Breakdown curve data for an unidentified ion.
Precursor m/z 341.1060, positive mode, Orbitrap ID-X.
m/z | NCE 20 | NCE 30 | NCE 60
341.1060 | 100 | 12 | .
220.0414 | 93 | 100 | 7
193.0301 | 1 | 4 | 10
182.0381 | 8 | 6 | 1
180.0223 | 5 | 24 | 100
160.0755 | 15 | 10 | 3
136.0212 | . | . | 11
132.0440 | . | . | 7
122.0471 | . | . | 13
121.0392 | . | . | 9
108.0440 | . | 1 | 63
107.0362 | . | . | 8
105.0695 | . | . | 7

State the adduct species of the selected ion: [M+H]+. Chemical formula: C17H16N4O2S. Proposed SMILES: Cc1ccc(OCc2nn3c(-c4ccoc4C)nnc3s2)cc1C.
